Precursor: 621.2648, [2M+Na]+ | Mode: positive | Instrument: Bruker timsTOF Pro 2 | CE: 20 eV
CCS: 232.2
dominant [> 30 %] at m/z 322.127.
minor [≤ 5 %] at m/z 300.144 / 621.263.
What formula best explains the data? C15H17N5O2. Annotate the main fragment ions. 322.127 C15H17N5NaO2+.
